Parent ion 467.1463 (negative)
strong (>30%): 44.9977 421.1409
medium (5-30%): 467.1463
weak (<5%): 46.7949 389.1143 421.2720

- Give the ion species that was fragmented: [M+HCOO]-
- exact_mass_neutral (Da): 422.1487
- Formula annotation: C18H25F3N2O4S
- Suggested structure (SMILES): COC1(CNC(=O)CCc2ccc(C(F)(F)F)cc2)CCN(S(C)(=O)=O)CC1
- MS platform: Orbitrap ID-X
- Which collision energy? NCE 15%
